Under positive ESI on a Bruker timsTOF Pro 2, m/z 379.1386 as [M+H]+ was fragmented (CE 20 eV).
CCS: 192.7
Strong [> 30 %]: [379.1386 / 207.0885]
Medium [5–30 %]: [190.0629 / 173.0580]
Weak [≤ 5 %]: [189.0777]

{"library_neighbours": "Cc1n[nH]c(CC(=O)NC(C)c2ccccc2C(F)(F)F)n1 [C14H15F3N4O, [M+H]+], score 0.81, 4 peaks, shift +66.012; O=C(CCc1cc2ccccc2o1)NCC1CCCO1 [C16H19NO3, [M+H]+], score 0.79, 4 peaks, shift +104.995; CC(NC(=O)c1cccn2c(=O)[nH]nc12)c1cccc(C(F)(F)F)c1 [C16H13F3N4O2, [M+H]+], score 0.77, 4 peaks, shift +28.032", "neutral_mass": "378.1304", "candidate_formulas": "C18H17F3N4O2 (+2.5 ppm), C18H25F3OS2 (+3.8 ppm), C13H26ClF2N2O4P (+7.0 ppm), C15H26N2O5S2 (+8.0 ppm); 126 CHNOPSFCl formulas within 10 ppm", "formula": "C18H17F3N4O2", "precursor_ion": "C18H18F3N4O2+", "fragments": "207.0885 C9H11N4O2+, 190.0629 C9H8N3O2+, 173.0580 C9H8F3+", "rdbe": "11", "name": "1,6-dimethyl-3-oxo-N-{1-[4-(trifluoromethyl)phenyl]ethyl}-1H,2H,3H-pyrazolo[3,4-b]pyridine-4-carboxamide", "smiles": "Cc1cc(C(=O)NC(C)c2ccc(C(F)(F)F)cc2)c2c(=O)[nH]n(C)c2n1"}
